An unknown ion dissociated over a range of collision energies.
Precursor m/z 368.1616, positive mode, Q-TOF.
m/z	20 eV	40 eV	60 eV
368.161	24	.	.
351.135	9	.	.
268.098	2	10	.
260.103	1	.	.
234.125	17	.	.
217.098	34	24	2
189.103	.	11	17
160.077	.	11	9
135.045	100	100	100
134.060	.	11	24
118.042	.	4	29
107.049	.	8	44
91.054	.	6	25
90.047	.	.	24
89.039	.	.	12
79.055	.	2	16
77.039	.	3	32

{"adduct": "[M+H]+", "fragments": "268.098 C16H14NO3+; 234.125 C12H16N3O2+; 217.098 C12H13N2O2+; 189.103 C11H13N2O+; 160.077 C10H10NO+; 135.045 C8H7O2+; 134.060 C8H8NO+; 107.049 C7H7O+", "formula": "C20H21N3O4", "smiles": "Cc1ccc(O)c(C(=O)NCc2ccc(C(=O)N3CCNC(=O)C3)cc2)c1"}
